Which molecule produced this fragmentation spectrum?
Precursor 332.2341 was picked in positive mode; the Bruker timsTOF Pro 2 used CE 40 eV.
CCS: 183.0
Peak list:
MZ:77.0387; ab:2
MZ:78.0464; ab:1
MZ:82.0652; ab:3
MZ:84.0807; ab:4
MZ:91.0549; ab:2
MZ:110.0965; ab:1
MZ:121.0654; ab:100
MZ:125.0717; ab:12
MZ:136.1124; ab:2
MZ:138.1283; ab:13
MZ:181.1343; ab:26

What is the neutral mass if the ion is [M+H]+? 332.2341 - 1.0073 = 331.2268 Da.
Only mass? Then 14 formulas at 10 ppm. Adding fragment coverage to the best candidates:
C16H30FN3O3 -0.9 ppm, 38%
C19H29N3O2 +2.6 ppm, 100%
C14H30ClN7 +5.1 ppm, 75%
C12H26FN9O +7.2 ppm, 100%
C16H33N3O2S -7.6 ppm, 38%
Fragment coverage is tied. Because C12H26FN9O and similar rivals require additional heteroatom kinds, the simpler C19H29N3O2 is chosen (+2.6 ppm; RDBE 7).
Interpretation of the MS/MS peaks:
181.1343 C10H17N2O+, loss of C9H13NO
138.1283 C9H16N+, loss of C10H14N2O2
125.0717 C6H9N2O+, loss of C13H21NO
121.0654 C8H9O+, loss of C11H21N3O; methoxybenzyl
84.0807 C5H10N+, loss of C14H20N2O2; tetrahydropyridinium (piperidine type)
Interpreted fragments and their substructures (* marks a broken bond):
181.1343 *C(=O)NC1CCN(CC(=C)C)CC1
138.1283 *C1CCN(CC(=C)C)CC1
125.0717 *C(=O)NC1CCN(*)CC1
121.0654 *Cc1ccc(OC)cc1
On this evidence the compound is 3-[(4-methoxyphenyl)methyl]-3-methyl-1-[1-(2-methylprop-2-en-1-yl)piperidin-4-yl]urea (C19H29N3O2), SMILES O(C)c1ccc(CN(C)C(=O)NC2CCN(CC(=C)C)CC2)cc1.
